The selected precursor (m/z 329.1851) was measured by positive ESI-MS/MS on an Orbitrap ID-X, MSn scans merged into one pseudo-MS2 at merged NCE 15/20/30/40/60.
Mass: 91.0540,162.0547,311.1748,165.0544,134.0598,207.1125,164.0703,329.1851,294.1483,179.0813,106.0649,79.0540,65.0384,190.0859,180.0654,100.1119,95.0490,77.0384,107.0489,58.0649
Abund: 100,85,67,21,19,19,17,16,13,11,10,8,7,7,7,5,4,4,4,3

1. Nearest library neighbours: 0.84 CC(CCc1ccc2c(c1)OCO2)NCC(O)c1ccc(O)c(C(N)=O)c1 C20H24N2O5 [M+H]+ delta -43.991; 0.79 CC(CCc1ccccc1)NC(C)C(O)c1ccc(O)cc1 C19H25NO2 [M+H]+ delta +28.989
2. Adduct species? [M+H]+
3. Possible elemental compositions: C14H25ClN6O (0.0 ppm), C9H22F2N8O3 (-1.4 ppm), C19H24N2O3 (-2.6 ppm), C10H26FN6O3P (-3.0 ppm); 18 CHNOPSFCl formulas within 5 ppm
4. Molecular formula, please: C19H24N2O3
5. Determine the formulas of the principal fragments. 311.1748 C19H23N2O2+; 165.0544 C9H9O3+; 162.0547 C9H8NO2+; 134.0598 C8H8NO+; 91.0540 C7H7+
6. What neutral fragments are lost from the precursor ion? H2O (water) to 311.1748
7. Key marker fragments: 91.0540 = benzyl/tropylium
8. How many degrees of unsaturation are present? 9
9. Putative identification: labetalol
10. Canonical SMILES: CC(CCc1ccccc1)NCC(O)c1ccc(O)c(C(N)=O)c1
